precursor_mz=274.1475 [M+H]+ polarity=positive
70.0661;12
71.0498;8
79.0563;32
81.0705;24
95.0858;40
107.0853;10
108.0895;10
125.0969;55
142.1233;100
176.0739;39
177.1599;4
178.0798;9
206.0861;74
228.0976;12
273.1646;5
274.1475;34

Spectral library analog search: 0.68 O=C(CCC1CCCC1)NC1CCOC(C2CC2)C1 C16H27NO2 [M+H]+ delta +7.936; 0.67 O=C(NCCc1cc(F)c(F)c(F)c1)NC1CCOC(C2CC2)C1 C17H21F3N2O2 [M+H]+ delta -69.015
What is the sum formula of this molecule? C13H23NO3S
Peak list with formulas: 206.0861 C8H16NO3S+, 176.0739 C7H14NO2S+, 142.1233 C8H16NO+, 125.0969 C8H13O+, 107.0853 C8H11+, 95.0858 C7H11+, 81.0705 C6H9+, 70.0661 C4H8N+
Substructures: sulfonamide
What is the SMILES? O=S(=O)(CC1CCC1)NC1CCOC2(CCC2)C1
Which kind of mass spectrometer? Bruker timsTOF Pro 2
Collision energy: 20 eV
Collision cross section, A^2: 160.2
